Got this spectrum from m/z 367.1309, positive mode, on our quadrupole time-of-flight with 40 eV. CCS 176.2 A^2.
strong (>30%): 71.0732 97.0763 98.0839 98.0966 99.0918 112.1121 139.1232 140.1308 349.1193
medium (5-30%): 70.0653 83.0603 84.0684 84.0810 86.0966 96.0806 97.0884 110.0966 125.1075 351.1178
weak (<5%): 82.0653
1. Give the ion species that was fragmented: [M+H]+
2. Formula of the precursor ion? C15H22F3N2O3S+
3. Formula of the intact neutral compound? C15H21F3N2O3S
4. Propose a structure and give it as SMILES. CC(C)(O)CN1CCN(S(=O)(=O)c2ccccc2C(F)(F)F)CC1
